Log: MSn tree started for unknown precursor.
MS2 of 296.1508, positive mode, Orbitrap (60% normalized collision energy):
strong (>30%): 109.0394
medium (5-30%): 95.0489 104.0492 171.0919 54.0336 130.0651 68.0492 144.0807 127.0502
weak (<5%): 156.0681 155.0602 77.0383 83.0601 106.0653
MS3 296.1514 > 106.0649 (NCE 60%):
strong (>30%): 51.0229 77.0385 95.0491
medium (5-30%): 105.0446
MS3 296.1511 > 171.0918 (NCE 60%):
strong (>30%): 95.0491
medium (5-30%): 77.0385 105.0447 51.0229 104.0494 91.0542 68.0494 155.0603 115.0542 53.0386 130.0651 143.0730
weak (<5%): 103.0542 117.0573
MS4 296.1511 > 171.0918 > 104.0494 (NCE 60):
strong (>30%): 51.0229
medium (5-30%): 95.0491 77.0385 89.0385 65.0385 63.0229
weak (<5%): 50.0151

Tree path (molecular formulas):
C16H18N5O+ -(C5H7N3O)-> C11H11N2+
1. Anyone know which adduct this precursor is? [M+H]+
2. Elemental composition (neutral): C16H17N5O
3. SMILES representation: Cn1nccc1C(=O)NCCc1cnn(-c2ccccc2)c1
